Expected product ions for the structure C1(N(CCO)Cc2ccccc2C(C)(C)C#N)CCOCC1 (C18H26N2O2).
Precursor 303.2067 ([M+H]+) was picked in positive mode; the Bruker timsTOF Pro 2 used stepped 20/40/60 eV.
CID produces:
91.054 24
115.054 15
116.058 13
128.107 3
129.070 5
130.068 3
131.086 21
141.070 4
142.066 6
143.073 34
157.089 4
158.097 71
185.107 2
203.119 5
204.129 7
219.150 17
231.150 12
303.207 100
CCS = 170.2
